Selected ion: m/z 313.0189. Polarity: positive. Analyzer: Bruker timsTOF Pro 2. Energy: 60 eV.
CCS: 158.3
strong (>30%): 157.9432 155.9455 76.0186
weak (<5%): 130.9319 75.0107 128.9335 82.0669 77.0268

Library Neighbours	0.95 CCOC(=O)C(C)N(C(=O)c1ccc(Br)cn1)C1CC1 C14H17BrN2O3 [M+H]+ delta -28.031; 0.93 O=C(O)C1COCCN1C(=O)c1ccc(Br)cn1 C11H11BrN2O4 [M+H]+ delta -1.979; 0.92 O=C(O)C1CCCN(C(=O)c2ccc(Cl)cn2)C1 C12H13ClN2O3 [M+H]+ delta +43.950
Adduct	[M+H]+
Formula	C12H13BrN2O3
Fragments	155.9455 C5H3BrN+; 76.0186 C5H2N+; 75.0107 C5HN+
Groups	carboxylic acid, amide, pyridine, pyrrolidine, aryl bromide
Smiles	CC1(C(=O)O)CCN(C(=O)c2ccc(Br)cn2)C1
